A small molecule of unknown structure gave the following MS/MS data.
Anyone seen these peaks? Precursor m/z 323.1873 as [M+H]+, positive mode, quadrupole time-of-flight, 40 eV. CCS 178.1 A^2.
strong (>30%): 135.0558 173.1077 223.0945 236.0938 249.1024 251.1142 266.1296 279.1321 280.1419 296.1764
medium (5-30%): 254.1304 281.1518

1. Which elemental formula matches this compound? C19H22N4O
2. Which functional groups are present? amide, aniline nitrogen, benzene ring, pyrimidine
3. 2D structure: C1CC1N1CCN(C(=O)c2cncnc2CC)c2cccc(C)c21
